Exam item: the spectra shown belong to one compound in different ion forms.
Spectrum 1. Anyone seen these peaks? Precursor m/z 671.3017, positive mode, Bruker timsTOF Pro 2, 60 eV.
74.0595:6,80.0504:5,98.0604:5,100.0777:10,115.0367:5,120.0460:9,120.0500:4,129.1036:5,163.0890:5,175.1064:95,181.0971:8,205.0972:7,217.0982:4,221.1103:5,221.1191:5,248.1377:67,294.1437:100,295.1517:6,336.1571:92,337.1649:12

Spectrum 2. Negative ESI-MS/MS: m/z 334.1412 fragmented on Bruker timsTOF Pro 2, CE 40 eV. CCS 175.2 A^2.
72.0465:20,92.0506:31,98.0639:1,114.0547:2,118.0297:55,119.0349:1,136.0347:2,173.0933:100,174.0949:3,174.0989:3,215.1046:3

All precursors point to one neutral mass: 335.1472 from 671.3017 as [2M+H]+, 335.1485 from 334.1412 as [M-H]-.
Q: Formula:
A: C16H21N3O5
Q: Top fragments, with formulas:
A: from the [M-H]- precursor, 173.0933 C7H13N2O3-, 118.0297 C7H4NO-, 92.0506 C6H6N-, 72.0465 C3H6NO-
Q: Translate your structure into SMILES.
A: CC(=O)N(CC(=O)O)CC1CN(C(=O)Cc2cccnc2)CCO1
Q: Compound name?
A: 2-[N-({4-[2-(pyridin-3-yl)acetyl]morpholin-2-yl}methyl)acetamido]acetic acid
